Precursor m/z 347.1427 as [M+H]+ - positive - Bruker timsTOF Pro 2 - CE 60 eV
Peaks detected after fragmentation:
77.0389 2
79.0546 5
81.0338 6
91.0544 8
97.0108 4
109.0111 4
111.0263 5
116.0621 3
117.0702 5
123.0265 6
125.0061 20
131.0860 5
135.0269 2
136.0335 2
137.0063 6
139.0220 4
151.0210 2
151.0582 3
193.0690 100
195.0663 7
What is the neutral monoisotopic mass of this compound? 346.1351
Precursor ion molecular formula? C18H23N2O3S+
Which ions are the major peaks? 193.0690 C11H13OS+, 137.0063 C7H5OS+, 125.0061 C6H5OS+
Composition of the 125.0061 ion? C6H5OS+
Loss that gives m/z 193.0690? C7H10N2O2
So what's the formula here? C18H22N2O3S
Functional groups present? amide; furan; thiophene
Predicted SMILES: O=C(CNC(=O)c1cc2c(s1)CCCCCC2)NCc1ccco1
